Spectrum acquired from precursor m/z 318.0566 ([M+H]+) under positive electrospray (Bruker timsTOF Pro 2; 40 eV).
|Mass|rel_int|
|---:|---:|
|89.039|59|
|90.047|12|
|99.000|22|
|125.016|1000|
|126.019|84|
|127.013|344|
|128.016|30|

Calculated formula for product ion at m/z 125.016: C7H6Cl+
Identify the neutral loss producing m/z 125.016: C6H11NO4S
Molecular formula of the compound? C13H16ClNO4S
Which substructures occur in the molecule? ester, sulfone, tertiary amine, benzene ring, aryl chloride
Structure, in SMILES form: O=C(CN1CCS(=O)(=O)CC1)OCc1ccccc1Cl
